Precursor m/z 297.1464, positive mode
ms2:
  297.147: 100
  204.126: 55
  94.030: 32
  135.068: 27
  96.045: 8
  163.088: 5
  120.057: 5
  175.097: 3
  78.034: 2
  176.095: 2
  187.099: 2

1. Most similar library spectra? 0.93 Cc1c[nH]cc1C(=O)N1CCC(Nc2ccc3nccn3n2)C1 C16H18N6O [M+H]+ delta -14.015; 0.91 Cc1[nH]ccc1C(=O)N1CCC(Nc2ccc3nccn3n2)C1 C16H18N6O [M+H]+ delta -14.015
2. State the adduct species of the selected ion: [M+H]+
3. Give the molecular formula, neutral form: C15H16N6O
4. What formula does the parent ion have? C15H17N6O+
5. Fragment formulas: 204.126 C10H14N5+; 163.088 C9H11N2O+; 135.068 C6H7N4+; 96.045 C5H6NO+; 94.030 C5H4NO+
6. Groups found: amide; pyrrolidine; imidazole
7. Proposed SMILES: c12ccc(NC3CCN(C(=O)c4cc[nH]c4)C3)nn1ccn2
8. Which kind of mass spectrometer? Bruker timsTOF Pro 2
9. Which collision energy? stepped 20/40/60 eV
10. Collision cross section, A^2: 172.9
